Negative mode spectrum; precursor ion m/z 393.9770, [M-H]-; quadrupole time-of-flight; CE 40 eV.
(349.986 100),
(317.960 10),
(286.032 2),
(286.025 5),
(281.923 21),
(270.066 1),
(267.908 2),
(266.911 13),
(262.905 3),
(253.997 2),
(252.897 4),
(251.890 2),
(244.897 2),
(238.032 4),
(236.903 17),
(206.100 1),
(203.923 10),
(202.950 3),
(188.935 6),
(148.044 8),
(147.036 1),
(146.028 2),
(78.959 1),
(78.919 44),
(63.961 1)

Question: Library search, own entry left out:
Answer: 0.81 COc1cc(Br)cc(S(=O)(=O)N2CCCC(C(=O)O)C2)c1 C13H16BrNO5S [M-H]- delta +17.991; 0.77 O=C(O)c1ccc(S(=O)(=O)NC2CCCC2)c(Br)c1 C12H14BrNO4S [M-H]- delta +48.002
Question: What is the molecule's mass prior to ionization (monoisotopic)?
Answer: 394.9838
Question: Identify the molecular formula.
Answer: C13H15BrFNO5S
Question: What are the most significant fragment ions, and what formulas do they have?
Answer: 349.986 C12H14BrFNO3S-; 317.960 C11H10BrFNO2S-; 238.032 C11H9FNO2S-; 236.903 C6H3BrFO2S-; 188.935 C6H3BrFO-; 148.044 C5H10NO2S-; 78.919 Br-
Question: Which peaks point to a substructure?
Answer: 78.919 = bromide
Question: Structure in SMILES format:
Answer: COc1cc(Br)c(F)cc1S(=O)(=O)N1CCCC(C(=O)O)C1
